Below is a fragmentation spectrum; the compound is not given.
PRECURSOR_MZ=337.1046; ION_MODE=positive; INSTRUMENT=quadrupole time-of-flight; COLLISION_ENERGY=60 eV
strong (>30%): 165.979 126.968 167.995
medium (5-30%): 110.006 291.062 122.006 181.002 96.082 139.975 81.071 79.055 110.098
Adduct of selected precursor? [M+H]+. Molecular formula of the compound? C16H20N2O2S2. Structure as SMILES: CCC1(CO)CCN(C(=O)c2cnc(-c3ccsc3)s2)CC1. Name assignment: {4-ethyl-1-[2-(thiophen-3-yl)-1,3-thiazole-5-carbonyl]piperidin-4-yl}methanol.
